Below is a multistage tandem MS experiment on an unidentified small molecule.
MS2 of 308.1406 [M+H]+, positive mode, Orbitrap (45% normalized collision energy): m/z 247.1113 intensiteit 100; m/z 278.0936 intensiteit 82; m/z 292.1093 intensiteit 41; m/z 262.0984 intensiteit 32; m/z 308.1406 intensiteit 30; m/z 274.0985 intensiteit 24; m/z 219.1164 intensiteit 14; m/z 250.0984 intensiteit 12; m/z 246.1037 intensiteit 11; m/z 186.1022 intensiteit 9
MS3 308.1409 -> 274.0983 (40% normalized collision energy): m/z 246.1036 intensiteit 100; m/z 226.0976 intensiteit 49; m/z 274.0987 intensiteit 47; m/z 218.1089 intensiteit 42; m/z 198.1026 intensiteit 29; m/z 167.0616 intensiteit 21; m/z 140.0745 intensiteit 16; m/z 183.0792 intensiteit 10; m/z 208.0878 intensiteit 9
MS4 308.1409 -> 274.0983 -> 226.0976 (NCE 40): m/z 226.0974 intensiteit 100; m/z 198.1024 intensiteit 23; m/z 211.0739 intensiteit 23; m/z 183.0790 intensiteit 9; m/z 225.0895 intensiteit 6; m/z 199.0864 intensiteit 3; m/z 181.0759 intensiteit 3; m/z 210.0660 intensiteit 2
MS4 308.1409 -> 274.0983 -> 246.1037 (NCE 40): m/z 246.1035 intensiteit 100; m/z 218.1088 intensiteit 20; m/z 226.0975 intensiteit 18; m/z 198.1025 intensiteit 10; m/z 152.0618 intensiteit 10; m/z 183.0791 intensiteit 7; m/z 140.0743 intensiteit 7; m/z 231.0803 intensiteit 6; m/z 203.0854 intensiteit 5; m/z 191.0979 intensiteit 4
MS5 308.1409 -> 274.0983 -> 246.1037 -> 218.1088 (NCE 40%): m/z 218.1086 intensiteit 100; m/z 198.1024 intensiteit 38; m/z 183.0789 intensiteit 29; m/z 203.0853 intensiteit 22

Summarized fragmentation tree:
C15H19FN3O3+ -(CH6O)-> C14H13FN3O2+ -(CHFO)-> C13H12N3O+
C15H19FN3O3+ -(CH6O)-> C14H13FN3O2+ -(CO)-> C13H13FN3O+ -(CO)-> C12H13FN3+
Question: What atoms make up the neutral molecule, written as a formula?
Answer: C15H18FN3O3
Question: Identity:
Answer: 6-Ethyl-5-fluoro-N-(3,4,5-trimethoxyphenyl)pyrimidin-4-amine
Question: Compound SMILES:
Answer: c1(CC)ncnc(Nc2cc(OC)c(OC)c(OC)c2)c1F
